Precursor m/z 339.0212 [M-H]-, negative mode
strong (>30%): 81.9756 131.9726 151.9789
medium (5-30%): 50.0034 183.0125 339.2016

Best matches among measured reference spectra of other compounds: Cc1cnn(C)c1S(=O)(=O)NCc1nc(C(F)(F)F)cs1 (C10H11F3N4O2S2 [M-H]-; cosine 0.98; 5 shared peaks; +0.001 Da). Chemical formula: C14H13ClN2O4S. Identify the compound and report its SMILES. O=C(O)CC(NS(=O)(=O)c1cccnc1)c1cccc(Cl)c1. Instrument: Orbitrap ID-X. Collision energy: 45% (normalized).
